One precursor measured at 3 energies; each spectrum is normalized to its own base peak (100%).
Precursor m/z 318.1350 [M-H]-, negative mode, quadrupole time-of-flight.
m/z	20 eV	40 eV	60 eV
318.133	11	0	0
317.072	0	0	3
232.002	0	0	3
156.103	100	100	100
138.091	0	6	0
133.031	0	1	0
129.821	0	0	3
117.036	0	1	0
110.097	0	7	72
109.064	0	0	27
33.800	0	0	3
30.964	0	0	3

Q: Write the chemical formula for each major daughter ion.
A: 156.103 C8H14NO2-, 110.097 C7H12N-, 109.064 C7H9O-
Q: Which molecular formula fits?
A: C17H21NO5
Q: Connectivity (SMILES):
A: O=C(O)CCC1CCCCN1C(=O)Cc1ccc2c(c1)OCO2
